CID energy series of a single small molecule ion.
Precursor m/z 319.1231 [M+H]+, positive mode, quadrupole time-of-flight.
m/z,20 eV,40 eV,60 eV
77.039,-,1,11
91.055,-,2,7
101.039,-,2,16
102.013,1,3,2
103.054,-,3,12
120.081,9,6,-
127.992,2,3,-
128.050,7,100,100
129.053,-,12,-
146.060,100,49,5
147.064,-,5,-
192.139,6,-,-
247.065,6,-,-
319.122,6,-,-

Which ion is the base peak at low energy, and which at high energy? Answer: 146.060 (C9H8NO+) and 128.050 (C9H6N+), respectively.
MS2 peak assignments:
146.060 C9H8NO+; 128.050 C9H6N+; 103.054 C8H7+; 101.039 C8H5+; 77.039 C6H5+
Composition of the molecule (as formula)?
C15H18N4O2S
Translate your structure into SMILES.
CC1(C)COC(c2ccccc2)CN1C(=O)Nc1nncs1
